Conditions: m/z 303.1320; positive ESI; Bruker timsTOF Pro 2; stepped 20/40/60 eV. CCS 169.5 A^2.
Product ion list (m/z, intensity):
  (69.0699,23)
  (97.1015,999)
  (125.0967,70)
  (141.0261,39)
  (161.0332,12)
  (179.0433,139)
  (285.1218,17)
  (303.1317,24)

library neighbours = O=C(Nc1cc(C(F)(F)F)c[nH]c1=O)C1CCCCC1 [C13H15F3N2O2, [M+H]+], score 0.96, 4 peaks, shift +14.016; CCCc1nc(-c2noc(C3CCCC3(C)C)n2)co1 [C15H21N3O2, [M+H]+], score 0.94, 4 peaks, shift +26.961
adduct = [M+H]+
candidate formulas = C7H17F3N8S (-0.6 ppm), C14H17F3N2O2 (+1.7 ppm), C10H19N6O3P (-3.0 ppm), C12H22F3O3P (-3.8 ppm), C8H20ClFN6O3 (-7.4 ppm); 38 CHNOPSFCl formulas within 10 ppm
formula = C14H17F3N2O2
fragments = 179.0433 C6H6F3N2O+; 125.0967 C8H13O+; 97.1015 C7H13+
groups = amide; pyridine; trifluoromethyl
smiles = CC1CCCC(C(=O)Nc2cc(C(F)(F)F)c[nH]c2=O)C1
